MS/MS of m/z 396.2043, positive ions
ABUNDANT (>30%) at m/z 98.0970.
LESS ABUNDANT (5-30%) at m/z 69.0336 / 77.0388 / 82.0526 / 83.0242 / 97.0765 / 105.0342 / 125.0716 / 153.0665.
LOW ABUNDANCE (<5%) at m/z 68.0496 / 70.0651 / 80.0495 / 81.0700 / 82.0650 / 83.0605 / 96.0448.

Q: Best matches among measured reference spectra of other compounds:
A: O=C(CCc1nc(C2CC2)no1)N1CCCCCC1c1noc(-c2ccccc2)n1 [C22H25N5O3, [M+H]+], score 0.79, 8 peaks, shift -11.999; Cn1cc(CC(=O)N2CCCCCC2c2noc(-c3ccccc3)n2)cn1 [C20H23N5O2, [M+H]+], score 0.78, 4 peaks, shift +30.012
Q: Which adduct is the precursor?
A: [M+H]+
Q: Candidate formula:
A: C21H25N5O3
Q: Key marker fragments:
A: 77.0388 = phenyl
Q: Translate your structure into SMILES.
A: Cc1noc(CCCC(=O)N2CCCCCC2c2noc(-c3ccccc3)n2)n1
Q: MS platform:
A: Bruker timsTOF Pro 2
Q: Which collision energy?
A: 60 eV
Q: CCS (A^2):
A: 199.4
